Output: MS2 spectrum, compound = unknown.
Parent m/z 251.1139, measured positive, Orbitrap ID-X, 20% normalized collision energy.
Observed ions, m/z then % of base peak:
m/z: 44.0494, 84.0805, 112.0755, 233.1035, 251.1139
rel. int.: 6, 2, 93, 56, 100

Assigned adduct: [M+H]+. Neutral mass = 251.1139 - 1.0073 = 250.1066 Da.
The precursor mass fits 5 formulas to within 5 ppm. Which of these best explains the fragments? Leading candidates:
C11H14N4O3 +0.1 ppm, 100%
C9H16F2N4S +1.0 ppm, 5%
C11H22O2S2 +2.0 ppm, 35%
C6H15ClN8O +3.6 ppm, 100%
C8H15FN4O4 -4.4 ppm, 100%
Equal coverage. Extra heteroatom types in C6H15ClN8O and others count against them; C11H14N4O3 stands (+0.1 ppm, RDBE 7).
Given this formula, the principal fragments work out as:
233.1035 C11H13N4O2+, loss of water (H2O)
112.0755 C6H10NO+, loss of C5H5N3O2
44.0494 C2H6N+, loss of C9H9N3O3
Substructure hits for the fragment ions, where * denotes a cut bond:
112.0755 *CC1CCN(C)C1=O
What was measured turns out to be CN1CCC(CNC(=O)c2cc(=O)[nH]cn2)C1=O, i.e. C11H14N4O3.
